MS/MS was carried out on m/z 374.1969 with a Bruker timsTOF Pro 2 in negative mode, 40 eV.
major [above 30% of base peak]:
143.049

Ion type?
[M+HCOO]-
Provide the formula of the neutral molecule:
C20H27NO3
Key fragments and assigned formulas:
143.049 C10H7O-
What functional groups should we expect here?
amide, alcohol, benzene ring
Propose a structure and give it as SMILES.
CCC(CC)(CCO)NC(=O)C(C)Oc1cccc2ccccc12
